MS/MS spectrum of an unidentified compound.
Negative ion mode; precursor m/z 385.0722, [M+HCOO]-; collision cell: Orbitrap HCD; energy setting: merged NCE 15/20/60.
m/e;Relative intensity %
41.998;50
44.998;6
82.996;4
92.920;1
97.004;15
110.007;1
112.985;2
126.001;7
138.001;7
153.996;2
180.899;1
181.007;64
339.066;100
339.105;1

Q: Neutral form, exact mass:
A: 340.0742
Q: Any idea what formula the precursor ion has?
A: C16H13N6O4S-
Q: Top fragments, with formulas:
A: 339.066 C15H11N6O2S-; 138.001 C6H4NOS-; 126.001 C5H4NOS-; 82.996 C4H3S-; 41.998 CNO-
Q: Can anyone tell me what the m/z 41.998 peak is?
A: CNO-
Q: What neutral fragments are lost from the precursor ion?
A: CH2O2 (formic acid from the adduct) to 339.066
Q: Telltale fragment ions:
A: 41.998 = cyanate
Q: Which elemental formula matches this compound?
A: C15H12N6O2S
Q: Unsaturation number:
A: 13
Q: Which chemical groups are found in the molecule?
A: amide, benzene ring, thiophene
Q: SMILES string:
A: c1(-c2ccc3nnn(C)c3c2)noc(CNC(=O)c2cccs2)n1
